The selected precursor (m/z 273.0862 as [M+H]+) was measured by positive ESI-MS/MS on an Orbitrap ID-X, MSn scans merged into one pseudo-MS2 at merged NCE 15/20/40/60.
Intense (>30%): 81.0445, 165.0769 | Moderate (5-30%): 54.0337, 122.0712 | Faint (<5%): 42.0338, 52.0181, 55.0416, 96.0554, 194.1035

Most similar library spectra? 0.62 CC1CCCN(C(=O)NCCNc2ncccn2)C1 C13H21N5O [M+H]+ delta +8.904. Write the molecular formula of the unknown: C9H13ClN6O2. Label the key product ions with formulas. 194.1035 C8H12N5O+, 165.0769 C7H9N4O+, 122.0712 C6H8N3+. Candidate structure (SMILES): Cc1ncc(CNC(=O)N(CCCl)N=O)c(N)n1. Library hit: Nimustine.
